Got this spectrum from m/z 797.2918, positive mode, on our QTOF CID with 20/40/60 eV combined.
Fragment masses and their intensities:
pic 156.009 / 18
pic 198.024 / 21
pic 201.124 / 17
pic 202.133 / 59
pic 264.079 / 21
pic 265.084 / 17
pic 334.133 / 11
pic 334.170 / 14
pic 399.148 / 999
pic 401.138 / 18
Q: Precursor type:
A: [2M+H]+
Q: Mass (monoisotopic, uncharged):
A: 398.1413
Q: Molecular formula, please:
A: C20H22N4O3S
Q: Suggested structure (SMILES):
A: CCCc1ccc(-c2cc(NS(=O)(=O)c3ccc(NC(C)=O)cc3)[nH]n2)cc1
